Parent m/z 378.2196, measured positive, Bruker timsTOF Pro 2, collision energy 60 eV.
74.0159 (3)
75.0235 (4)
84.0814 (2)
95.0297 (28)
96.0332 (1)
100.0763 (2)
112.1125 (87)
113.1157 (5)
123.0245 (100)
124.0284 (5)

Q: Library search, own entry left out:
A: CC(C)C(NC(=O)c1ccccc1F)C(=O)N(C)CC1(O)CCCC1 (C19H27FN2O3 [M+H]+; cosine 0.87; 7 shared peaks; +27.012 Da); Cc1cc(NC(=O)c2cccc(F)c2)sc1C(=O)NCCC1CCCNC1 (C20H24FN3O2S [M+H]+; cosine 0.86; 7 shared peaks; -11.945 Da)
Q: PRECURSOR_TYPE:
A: [M+H]+
Q: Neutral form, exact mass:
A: 377.2115
Q: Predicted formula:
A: C20H28FN3O3
Q: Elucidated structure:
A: O=C(NCC(=O)N1CCC(CCN2CCOCC2)CC1)c1ccc(F)cc1
